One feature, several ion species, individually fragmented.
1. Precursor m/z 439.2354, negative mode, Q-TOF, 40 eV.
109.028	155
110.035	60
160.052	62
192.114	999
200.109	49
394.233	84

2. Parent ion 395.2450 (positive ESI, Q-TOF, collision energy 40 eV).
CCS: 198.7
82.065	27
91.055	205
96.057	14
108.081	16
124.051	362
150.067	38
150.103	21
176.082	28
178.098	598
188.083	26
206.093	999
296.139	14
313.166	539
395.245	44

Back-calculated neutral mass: 394.2372 from 439.2354 as [M+HCOO]-; 394.2377 from 395.2450 as [M+H]+.
- What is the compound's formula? C23H30N4O2
- Annotate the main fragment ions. from the [M+HCOO]- precursor, 200.109 C13H14NO-, 192.114 C10H14N3O-, 160.052 C8H6N3O-, 110.035 C4H4N3O-
- Assigned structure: c1(N2CCC(C(=O)NCc3ccccc3)CC2)cncc(OCC2CCCC2)n1
